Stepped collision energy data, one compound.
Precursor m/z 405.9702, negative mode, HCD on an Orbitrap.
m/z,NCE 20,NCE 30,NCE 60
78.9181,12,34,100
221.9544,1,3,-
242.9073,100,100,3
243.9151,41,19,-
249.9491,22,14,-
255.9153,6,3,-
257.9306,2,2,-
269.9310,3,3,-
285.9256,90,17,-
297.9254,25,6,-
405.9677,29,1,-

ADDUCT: [M-H]-
FORMULA: C14H15BrClNO6
SMILES: OCC1OC(Oc2c[nH]c3ccc(Br)c(Cl)c23)C(O)C(O)C1O
NAME: X-Gal
